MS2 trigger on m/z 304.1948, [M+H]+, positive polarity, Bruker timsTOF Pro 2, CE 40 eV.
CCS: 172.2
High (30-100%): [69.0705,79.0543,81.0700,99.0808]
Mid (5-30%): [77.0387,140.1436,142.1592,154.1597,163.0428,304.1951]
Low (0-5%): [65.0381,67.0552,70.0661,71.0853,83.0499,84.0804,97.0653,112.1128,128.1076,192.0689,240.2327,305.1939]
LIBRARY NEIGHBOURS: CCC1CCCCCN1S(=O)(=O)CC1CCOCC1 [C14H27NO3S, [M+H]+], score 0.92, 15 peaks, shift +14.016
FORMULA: C15H29NO3S
DIAGNOSTIC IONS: 70.0661 = pyrrolinium (proline/pyrrolidine immonium)
SMILES: C1COCCC1CS(=O)(=O)N1CCC(C(CC)CC)C1
